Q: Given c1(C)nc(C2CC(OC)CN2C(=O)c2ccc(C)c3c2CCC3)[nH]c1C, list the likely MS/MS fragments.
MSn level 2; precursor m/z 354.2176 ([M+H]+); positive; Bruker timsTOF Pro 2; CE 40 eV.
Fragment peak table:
peak_mz;intensity;ion
91.0550;3;C7H7+
116.0625;2;C9H8+
131.0863;15;C10H11+
147.0922;100;C9H11N2+
159.0811;71;C11H11O+
CCS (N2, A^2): 190.9
